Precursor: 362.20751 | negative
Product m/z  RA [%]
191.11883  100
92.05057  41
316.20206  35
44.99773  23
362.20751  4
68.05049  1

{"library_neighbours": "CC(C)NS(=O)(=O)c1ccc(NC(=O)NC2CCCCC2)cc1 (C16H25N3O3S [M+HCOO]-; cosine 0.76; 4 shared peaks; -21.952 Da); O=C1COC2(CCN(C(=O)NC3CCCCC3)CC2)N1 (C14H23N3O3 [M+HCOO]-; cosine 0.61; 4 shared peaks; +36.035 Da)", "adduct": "[M+HCOO]-", "candidate_formulas": "C13H28ClN7 (-0.5 ppm), C13H27F4N3O (+0.9 ppm), C18H27N3O2 (-3.2 ppm); 6 CHNOPSFCl formulas within 5 ppm", "formula": "C18H27N3O2", "fragments": "316.20206 C18H26N3O2-; 191.11883 C11H15N2O-; 92.05057 C6H6N-", "smiles": "CCCCNC(=O)c1cccc(NC(=O)NC2CCCCC2)c1", "instrument": "Orbitrap ID-X, MSn scans merged into one pseudo-MS2", "collision_energy": "merged NCE 15/20/40/60"}
